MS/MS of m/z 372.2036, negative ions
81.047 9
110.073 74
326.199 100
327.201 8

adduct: [M+HCOO]-
formula: C18H25N5O
fragments: 326.199 C18H24N5O-; 110.073 C5H8N3-; 81.047 C4H5N2-
name: rac-1-[(3-methyl-1H-pyrazol-5-yl)methyl]-3-{[(3R,4R)-1-methyl-4-phenylpyrrolidin-3-yl]methyl}urea
smiles: Cc1cc(CNC(=O)NCC2CN(C)CC2c2ccccc2)[nH]n1
instrument: Bruker timsTOF Pro 2
collision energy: 20/40/60 eV combined
ccs: 192.3
